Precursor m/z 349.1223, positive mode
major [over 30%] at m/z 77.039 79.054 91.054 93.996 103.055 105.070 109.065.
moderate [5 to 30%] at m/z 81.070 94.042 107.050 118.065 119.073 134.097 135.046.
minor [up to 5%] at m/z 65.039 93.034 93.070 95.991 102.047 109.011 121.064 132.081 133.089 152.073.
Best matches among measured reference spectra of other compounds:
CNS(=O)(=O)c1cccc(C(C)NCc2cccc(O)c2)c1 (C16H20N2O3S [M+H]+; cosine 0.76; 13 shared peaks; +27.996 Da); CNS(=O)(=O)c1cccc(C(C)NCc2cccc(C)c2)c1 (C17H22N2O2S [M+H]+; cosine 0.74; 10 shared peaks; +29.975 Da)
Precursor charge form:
[M+H]+
Which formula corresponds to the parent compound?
C17H20N2O4S
Can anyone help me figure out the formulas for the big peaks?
109.065 C7H9O+; 107.050 C7H7O+; 105.070 C8H9+; 103.055 C8H7+; 93.996 CH4NO2S+; 91.054 C7H7+; 79.054 C6H7+; 77.039 C6H5+
Identify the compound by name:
3-hydroxy-4-methyl-N-{1-[3-(methylsulfamoyl)phenyl]ethyl}benzamide
Q: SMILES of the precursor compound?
CNS(=O)(=O)c1cccc(C(C)NC(=O)c2ccc(C)c(O)c2)c1
MS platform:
Bruker timsTOF Pro 2
Energy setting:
60 eV
CCS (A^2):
186.1
